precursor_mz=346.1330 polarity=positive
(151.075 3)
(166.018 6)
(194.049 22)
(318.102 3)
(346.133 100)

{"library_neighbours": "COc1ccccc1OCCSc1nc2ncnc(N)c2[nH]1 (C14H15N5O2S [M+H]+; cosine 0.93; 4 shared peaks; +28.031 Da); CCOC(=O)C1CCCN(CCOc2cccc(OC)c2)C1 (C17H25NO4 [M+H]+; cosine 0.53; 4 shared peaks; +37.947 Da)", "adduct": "[M+H]+", "neutral_mass": "345.1259", "formula": "C16H19N5O2S", "fragments": "194.049 C7H8N5S+, 166.018 C5H4N5S+, 151.075 C9H11O2+", "class": "Organoheterocyclic compounds > Imidazopyrimidines > Purines and purine derivatives", "name": "8-{[2-(4-propoxyphenoxy)ethyl]sulfanyl}-9H-purin-6-amine", "smiles": "CCCOc1ccc(OCCSc2nc3ncnc(N)c3[nH]2)cc1", "instrument": "Orbitrap ID-X", "collision_energy": "20% (normalized)"}
